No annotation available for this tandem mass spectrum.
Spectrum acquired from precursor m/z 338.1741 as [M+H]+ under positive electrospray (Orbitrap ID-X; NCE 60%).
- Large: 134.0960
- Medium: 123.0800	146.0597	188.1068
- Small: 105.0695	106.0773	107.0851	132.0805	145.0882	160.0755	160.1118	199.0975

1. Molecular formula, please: C21H23NO3
2. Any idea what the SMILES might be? Cc1ccc(OC(=O)C2CC(=O)N(c3ccc(C)c(C)c3)C2)cc1C
